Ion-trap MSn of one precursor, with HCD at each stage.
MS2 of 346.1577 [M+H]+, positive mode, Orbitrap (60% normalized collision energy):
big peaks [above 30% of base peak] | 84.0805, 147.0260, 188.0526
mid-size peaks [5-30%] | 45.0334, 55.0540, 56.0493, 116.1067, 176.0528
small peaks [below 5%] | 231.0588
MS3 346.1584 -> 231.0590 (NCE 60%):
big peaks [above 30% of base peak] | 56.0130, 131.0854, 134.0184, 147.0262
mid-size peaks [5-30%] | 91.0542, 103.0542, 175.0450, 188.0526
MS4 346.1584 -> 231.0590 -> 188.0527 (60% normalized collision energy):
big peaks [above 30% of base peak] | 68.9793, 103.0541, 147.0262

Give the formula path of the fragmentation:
C18H24N3O2S+ -(C6H13NO)-> C12H11N2OS+ -(CHNO)-> C11H10NS+
Candidate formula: C18H23N3O2S. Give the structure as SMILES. COCC1CCN(C(=O)NCc2ccc(-c3csc(C)n3)cc2)C1.
